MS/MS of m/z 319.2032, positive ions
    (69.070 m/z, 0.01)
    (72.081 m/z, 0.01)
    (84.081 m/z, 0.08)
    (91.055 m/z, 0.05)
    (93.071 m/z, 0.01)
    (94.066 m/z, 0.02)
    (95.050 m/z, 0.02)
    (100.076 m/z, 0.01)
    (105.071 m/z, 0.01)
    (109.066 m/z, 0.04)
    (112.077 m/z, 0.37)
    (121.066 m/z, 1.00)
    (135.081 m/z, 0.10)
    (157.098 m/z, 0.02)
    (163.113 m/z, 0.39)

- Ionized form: [M+H]+
- Which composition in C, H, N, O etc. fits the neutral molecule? C18H26N2O3
- Parent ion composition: C18H27N2O3+
- Peak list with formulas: 163.113 C11H15O+, 135.081 C9H11O+, 121.066 C8H9O+, 112.077 C6H10NO+, 84.081 C5H10N+
- Annotated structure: COc1ccc(C(C)(C)CNC(=O)C2CCCCC(=O)N2)cc1
- Instrument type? Bruker timsTOF Pro 2
- Which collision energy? 40 eV
- CCS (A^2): 170.1
